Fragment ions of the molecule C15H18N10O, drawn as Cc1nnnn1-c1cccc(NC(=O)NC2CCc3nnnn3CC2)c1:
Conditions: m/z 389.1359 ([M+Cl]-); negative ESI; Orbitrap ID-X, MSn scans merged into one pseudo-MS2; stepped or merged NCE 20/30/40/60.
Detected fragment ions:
40.0191 = 4 C2H2N-;
42.0096 = 13;
91.0427 = 6 C6H5N-;
104.0380 = 4 C6H4N2-;
131.0489 = 34;
131.0614 = 18 C8H7N2-;
145.0645 = 18;
146.0723 = 9;
152.0939 = 13 C6H10N5-;
174.0780 = 100 C8H8N5-;
353.1586 = 44 C15H17N10O-;
389.1356 = 4
